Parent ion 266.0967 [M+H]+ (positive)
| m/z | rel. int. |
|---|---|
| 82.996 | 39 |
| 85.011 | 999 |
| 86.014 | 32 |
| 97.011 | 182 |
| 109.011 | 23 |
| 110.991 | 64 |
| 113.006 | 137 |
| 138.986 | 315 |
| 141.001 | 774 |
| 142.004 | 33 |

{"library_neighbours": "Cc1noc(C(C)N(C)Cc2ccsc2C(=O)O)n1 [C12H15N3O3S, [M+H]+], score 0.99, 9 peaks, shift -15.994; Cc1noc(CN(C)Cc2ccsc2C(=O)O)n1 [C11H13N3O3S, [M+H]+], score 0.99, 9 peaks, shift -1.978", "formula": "C12H15N3O2S", "fragments": "141.001 C6H5O2S+, 138.986 C6H3O2S+, 113.006 C5H5OS+, 97.011 C5H5S+, 85.011 C4H5S+", "groups": "carboxylic acid; tertiary amine; thiophene; pyrazole", "smiles": "CN(CCn1cccn1)Cc1ccsc1C(=O)O", "instrument": "Bruker timsTOF Pro 2", "collision_energy": "60 eV"}
